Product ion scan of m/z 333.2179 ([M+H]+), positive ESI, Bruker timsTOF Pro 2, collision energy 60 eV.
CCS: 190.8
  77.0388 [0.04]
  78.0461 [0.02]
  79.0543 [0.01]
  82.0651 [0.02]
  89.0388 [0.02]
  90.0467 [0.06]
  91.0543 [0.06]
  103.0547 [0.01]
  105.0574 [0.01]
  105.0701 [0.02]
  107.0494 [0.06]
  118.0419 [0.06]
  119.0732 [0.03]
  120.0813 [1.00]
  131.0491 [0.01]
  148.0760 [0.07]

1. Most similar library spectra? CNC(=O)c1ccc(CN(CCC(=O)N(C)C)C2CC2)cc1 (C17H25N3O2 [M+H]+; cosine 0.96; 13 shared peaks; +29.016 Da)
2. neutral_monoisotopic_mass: 332.2100
3. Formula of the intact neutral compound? C19H28N2O3
4. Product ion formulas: 148.0760 C9H10NO+, 120.0813 C8H10N+, 118.0419 C8H6O+, 91.0543 C7H7+, 90.0467 C7H6+
5. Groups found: amide; tertiary amine; benzene ring; piperidine
6. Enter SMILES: CNC(=O)c1ccc(CN2CCC(OCC3CCCO3)CC2)cc1
7. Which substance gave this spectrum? N-methyl-4-({4-[(oxolan-2-yl)methoxy]piperidin-1-yl}methyl)benzamide
